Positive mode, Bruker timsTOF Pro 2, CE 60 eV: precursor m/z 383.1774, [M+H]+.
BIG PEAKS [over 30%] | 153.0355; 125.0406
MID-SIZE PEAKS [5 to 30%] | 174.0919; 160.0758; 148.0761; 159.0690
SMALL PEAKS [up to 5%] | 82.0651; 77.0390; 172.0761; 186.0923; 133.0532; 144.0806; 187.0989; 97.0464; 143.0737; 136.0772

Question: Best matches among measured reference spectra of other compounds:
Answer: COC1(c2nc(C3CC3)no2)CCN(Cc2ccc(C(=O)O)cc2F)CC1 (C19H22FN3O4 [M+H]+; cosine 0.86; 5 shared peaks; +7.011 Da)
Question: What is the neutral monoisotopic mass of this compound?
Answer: 382.1693
Question: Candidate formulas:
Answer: C16H28ClF5O2 (+0.8 ppm), C22H23FN2O3 (+2.2 ppm), C18H27F4O2P (+4.3 ppm), C19H25ClF2N4 (-9.0 ppm); 87 CHNOPSFCl formulas within 10 ppm
Question: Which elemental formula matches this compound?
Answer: C22H23FN2O3
Question: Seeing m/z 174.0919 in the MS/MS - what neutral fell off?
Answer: C11H12FNO2
Question: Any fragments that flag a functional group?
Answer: 77.0390 = phenyl
Question: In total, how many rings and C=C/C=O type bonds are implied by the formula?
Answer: 12
Question: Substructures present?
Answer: carboxylic acid, methoxy, tertiary amine, benzene ring, indole, piperidine, aryl fluoride
Question: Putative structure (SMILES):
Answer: COc1ccc2[nH]cc(C3CCN(Cc4ccc(C(=O)O)cc4F)CC3)c2c1
Question: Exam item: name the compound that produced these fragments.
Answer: 3-fluoro-4-{[4-(5-methoxy-1H-indol-3-yl)piperidin-1-yl]methyl}benzoic acid
